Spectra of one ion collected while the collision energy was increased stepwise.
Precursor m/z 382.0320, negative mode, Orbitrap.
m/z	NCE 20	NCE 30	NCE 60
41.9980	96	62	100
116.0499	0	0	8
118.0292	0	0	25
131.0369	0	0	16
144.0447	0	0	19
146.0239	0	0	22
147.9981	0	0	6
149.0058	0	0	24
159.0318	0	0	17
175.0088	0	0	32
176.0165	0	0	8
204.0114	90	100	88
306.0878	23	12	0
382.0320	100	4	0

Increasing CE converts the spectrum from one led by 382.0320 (C18H12N3O3S2-) to one led by 41.9980 (CNO-).
Q: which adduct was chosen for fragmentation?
[M-H]-
Q: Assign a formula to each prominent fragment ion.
146.0239 C8H4NO2-, 131.0369 C8H5NO-, 118.0292 C7H4NO-, 41.9980 CNO-
Anyone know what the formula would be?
C18H13N3O3S2
Best-matching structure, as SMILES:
O=C1NC(c2ccc3c(c2)OCO3)Nc2c1sc(=S)n2-c1ccccc1
